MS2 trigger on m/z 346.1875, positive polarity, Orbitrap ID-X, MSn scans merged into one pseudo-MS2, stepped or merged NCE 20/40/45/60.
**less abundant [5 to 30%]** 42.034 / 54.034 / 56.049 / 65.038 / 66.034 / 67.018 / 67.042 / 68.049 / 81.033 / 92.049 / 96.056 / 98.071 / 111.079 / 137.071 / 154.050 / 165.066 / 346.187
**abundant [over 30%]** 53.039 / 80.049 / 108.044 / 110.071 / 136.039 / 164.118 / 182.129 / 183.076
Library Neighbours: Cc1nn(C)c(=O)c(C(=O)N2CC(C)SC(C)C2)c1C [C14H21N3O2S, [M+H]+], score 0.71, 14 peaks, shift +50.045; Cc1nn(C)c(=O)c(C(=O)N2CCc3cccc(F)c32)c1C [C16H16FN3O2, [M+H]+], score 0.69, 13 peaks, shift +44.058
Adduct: [M+H]+
Neutral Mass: 345.1801
Formula: C17H23N5O3
Rdbe: 9
Smiles: Cc1nn(C)c(=O)c(C(=O)Nc2cc(C3CCCOC3)nn2C)c1C
